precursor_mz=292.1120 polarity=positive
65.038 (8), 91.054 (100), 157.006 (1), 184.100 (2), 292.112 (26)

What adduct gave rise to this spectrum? [M+H]+. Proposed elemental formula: C14H17N3O2S. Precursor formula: C14H18N3O2S+. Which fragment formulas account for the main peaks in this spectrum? 91.054 C7H7+. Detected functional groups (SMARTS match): sulfonamide; benzene ring; pyridine. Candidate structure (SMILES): c1ccccc1CNc1ccc(S(=O)(=O)N(C)C)cn1. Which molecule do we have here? 6-(benzylamino)-N,N-dimethylpyridine-3-sulfonamide. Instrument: Orbitrap ID-X, MSn scans merged into one pseudo-MS2. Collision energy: NCE 20/30/40/60 merged.
